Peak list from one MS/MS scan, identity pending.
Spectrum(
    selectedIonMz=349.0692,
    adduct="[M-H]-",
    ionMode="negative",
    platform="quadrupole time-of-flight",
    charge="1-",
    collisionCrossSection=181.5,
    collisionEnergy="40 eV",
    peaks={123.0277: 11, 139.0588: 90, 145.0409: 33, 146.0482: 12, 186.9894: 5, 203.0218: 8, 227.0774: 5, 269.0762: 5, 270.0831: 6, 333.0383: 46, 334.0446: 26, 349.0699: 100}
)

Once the [M-H]- adduct is accounted for, M = 349.0692 + 1.0073 = 350.0765 Da.
Even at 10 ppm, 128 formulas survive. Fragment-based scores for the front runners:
C16H16ClFN4S -1.0 ppm, 96%
C13H19FN2O4S2 -1.6 ppm, 100%
C16H18N2O3S2 +1.7 ppm, 100%
C11H13F3N6O2S -2.3 ppm, 100%
Result: C16H18N2O3S2 (+1.7 ppm, RDBE 9). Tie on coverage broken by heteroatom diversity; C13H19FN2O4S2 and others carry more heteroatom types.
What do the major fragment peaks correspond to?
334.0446 C15H14N2O3S2-, loss of a methyl radical (CH3)
333.0383 C15H13N2O3S2-, loss of CH4
203.0218 C8H11O2S2-, loss of C8H6N2O
186.9894 C7H7O2S2-, loss of C9H10N2O
146.0482 C8H6N2O-, loss of C8H11O2S2
145.0409 C8H5N2O-, loss of C8H12O2S2
139.0588 C8H11S-, loss of C8H6N2O3S
123.0277 C7H7S-, loss of C9H10N2O3S
Assign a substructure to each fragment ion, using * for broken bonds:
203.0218 *S(=O)(=O)c1ccc(C(C)(C)C)s1
146.0482 *Nc1cccc2c1C(=O)NC2
145.0409 *Nc1cccc2c1C(=O)NC2
139.0588 *c1ccc(C(C)(C)C)s1
Best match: CC(C)(C)c1ccc(S(=O)(=O)Nc2cccc3c2C(=O)NC3)s1 [C16H18N2O3S2]
